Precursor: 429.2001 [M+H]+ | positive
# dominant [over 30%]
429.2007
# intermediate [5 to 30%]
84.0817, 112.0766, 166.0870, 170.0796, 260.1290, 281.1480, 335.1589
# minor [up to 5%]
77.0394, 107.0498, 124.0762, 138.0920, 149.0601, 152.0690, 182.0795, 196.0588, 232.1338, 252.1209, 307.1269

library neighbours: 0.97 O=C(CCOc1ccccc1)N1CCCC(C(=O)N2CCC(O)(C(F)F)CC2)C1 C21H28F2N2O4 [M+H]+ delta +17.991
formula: C21H27F3N2O4
groups: amide, alcohol, benzene ring, piperidine, trifluoromethyl
smiles: O=C(CCOc1ccccc1)N1CCCC(C(=O)N2CCC(O)(C(F)(F)F)CC2)C1
instrument: Bruker timsTOF Pro 2
collision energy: 20/40/60 eV combined
ccs: 189.5
